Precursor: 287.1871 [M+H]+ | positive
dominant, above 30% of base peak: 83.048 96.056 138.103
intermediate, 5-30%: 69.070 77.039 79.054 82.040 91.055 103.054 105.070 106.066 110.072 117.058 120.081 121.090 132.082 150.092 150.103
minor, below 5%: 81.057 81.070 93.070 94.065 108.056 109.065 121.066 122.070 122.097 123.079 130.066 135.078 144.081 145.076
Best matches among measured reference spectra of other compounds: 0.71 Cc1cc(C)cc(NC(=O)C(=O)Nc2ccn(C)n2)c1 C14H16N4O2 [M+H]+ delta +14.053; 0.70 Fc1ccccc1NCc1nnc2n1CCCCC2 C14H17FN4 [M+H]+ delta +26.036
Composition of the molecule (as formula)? C16H22N4O
Annotated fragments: 138.103 C7H12N3+, 106.066 C7H8N+, 96.056 C4H6N3+
Structure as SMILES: Cc1ccc(CO)cc1NCc1nnc2n1CCCCC2
Instrument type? Bruker timsTOF Pro 2
Energy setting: 60 eV
CCS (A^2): 167.6
